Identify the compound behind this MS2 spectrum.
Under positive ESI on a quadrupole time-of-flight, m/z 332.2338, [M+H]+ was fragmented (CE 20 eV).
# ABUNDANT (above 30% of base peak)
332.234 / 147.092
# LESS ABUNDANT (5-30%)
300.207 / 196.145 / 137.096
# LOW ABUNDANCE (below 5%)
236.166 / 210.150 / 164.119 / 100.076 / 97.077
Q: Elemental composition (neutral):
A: C19H29N3O2
Q: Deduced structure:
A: COC1CC(c2nc(C)c(C)[nH]2)N(C(=O)C=C2CCC(C)CC2)C1
